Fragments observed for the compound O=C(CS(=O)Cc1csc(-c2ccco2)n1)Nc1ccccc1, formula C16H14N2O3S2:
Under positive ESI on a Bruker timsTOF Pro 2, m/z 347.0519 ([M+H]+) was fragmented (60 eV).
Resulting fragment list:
Peak m/z|intensity|assignment
165.025|999|C8H7NOS+
94.030|441|
136.022|423|C7H6NS+
164.017|422|C8H6NOS+
70.996|383|
123.092|249|
137.030|191|C7H7NS+
104.050|151|C7H6N+
132.044|80|C8H6NO+
93.058|54|C6H7N+
130.066|51|
127.035|49|
96.046|38|
99.022|38|
93.035|36|
84.004|34|
Ion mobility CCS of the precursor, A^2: 247.8
